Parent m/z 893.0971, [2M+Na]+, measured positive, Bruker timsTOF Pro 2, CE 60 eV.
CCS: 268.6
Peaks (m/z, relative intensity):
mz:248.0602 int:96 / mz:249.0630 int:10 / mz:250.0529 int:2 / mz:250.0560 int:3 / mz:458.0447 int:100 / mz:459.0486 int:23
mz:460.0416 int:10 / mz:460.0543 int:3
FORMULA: C16H16F3N3O4S2
SMILES: CCOC(=O)c1nc2c(s1)N(S(=O)(=O)c1ccc(C(F)(F)F)nc1)CCCC2
